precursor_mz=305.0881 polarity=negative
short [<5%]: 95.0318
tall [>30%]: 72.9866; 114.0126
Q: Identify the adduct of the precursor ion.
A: [M-H]-
Q: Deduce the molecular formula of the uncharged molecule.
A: C14H15FN4OS
Q: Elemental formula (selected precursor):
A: C14H14FN4OS-
Q: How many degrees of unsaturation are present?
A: 9
Q: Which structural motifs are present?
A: urea, benzene ring, aryl fluoride
Q: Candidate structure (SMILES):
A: Cc1nnc(NC(=O)NC2(c3ccc(F)cc3)CCC2)s1
Q: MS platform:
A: Bruker timsTOF Pro 2
Q: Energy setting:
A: 60 eV
Q: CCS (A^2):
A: 183.8
